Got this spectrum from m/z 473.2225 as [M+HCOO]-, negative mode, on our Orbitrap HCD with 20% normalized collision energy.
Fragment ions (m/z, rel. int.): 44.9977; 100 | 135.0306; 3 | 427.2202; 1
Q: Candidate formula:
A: C23H32N4O2S
Q: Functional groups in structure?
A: amide, methoxy, benzene ring, piperidine
Q: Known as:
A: N-(3-METHOXYPROPYL)-1-(6-{[4-(PROPAN-2-YL)PHENYL]SULFANYL}PYRIDAZIN-3-YL)PIPERIDINE-4-CARBOXAMIDE
Q: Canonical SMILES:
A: COCCCNC(=O)C1CCN(c2ccc(Sc3ccc(C(C)C)cc3)nn2)CC1
